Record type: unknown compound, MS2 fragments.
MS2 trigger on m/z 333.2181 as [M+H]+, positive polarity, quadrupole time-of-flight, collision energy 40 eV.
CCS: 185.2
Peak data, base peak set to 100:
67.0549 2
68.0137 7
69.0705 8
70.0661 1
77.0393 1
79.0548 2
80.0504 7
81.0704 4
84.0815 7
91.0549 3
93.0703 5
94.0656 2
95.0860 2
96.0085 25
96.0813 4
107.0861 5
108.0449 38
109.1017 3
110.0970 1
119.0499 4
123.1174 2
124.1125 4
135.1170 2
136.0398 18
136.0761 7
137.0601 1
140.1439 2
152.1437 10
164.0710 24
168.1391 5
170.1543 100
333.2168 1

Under [M+H]+, neutral M equals 333.2181 - 1.0073 = 332.2108 Da.
Even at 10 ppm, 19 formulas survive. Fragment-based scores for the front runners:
C12H28N8OS +0.4 ppm, 91%
C19H28N2O3 +2.5 ppm, 100%
C14H29ClN6O +5.1 ppm, 83%
C13H29N6O2P +5.6 ppm, 85%
C12H25FN8O2 +7.1 ppm, 85%
C19H28N2O3 accounts for the largest share of fragment intensity and is selected (+2.5 ppm, RDBE 7).
Main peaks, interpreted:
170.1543 C10H20NO+, loss of C9H9NO2
164.0710 C9H10NO2+, loss of C10H19NO
136.0398 C7H6NO2+, loss of C12H23NO
108.0449 C6H6NO+, loss of C13H23NO2
96.0085 C4H2NO2+, loss of C15H27NO
Fragmentation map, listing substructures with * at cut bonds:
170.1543 *N1CCCC(C2CCOCC2)C1
164.0710 *C(=O)c1conc1C1CCCC1
96.0085 *C(=O)c1conc1*
Spectrum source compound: O=C(c1conc1C1CCCC1)N1CCCC(C2CCOCC2)C1, C19H28N2O3.
